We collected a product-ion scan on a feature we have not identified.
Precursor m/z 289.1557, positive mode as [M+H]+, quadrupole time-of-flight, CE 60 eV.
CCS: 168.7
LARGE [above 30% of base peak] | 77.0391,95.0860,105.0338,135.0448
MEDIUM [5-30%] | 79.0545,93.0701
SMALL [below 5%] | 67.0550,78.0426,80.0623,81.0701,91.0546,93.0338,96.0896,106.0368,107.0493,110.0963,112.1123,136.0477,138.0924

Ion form [M+H]+; neutral M computed as 289.1557 - 1.0073 = 288.1484.
There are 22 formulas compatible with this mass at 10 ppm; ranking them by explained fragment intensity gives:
C16H20N2O3 +3.6 ppm, 98%
C10H21N6O2P +7.2 ppm, 98%
C9H17FN8O2 +8.9 ppm, 98%
C9H20N8OS +1.2 ppm, 96%
Fragment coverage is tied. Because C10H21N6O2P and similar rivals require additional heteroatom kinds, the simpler C16H20N2O3 is chosen (+3.6 ppm; RDBE 8).
Breaking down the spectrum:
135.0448 C8H7O2+, loss of C8H14N2O
105.0338 C7H5O+, loss of C9H16N2O2
95.0860 C7H11+, loss of C9H10N2O3
79.0545 C6H7+, loss of C10H14N2O3
77.0391 C6H5+, loss of C10H16N2O3; phenyl
Portions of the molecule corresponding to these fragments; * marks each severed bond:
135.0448 *Cc1cccc2c1OCO2
95.0860 *CC1CCCC1C*
Hence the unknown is O=C(NCc1cccc2c1OCO2)N1CC2CCCC2C1, corresponding to C16H20N2O3.
